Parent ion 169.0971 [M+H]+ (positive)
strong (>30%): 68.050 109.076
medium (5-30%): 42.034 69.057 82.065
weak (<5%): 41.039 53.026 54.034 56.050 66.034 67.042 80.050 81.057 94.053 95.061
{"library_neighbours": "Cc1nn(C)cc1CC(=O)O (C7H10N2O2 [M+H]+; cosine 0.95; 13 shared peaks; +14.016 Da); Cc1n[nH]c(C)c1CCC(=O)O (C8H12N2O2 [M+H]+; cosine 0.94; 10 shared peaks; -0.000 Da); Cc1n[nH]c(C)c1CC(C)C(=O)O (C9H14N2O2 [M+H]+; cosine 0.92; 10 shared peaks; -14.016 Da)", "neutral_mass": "168.0899", "candidate_formulas": "C8H12N2O2 (-0.3 ppm)", "formula": "C8H12N2O2", "neutral_losses": "C2H4O2 (acetic acid) to 109.076", "smiles": "Cc1nn(C)cc1CCC(=O)O", "name": "3-(1,3-dimethyl-1H-pyrazol-4-yl)propanoic acid", "instrument": "Orbitrap ID-X", "collision_energy": "NCE 60"}
